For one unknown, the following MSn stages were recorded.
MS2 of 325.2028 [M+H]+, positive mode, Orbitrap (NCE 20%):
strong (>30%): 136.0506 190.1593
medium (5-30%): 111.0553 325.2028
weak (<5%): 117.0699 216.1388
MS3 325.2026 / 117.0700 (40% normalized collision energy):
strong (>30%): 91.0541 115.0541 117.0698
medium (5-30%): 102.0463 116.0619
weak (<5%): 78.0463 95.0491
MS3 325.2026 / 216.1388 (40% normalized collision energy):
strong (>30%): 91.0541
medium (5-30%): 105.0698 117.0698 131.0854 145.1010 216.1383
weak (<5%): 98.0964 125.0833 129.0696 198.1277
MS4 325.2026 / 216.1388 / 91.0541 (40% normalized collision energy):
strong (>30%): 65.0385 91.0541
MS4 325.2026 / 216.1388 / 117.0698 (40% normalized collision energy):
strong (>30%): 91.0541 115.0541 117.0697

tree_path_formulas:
C19H25N4O+, minus C10H16N4O gives C9H9+
C19H25N4O+, minus C5H7N3 gives C14H18NO+, minus C7H11NO gives C7H7+
C19H25N4O+, minus C5H7N3 gives C14H18NO+, minus C5H9NO gives C9H9+
Identify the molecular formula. C19H24N4O
Q: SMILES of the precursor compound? Cc1nnccc1NC(=O)N1CCC(CCc2ccccc2)CC1
